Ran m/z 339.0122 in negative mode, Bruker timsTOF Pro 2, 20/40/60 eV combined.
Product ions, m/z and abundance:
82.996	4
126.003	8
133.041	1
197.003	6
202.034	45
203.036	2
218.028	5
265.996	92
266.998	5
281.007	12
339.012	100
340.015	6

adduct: [M-H]-
formula: C13H12N2O5S2
name: 2-[3-(thiophene-3-amido)benzenesulfonamido]acetic acid
smiles: O=C(O)CNS(=O)(=O)c1cccc(NC(=O)c2ccsc2)c1
